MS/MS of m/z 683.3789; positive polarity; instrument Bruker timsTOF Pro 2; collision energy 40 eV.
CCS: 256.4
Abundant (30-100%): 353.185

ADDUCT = [2M+Na]+
FORMULA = C19H26N2O3
PRECURSOR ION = C38H52N4NaO6+
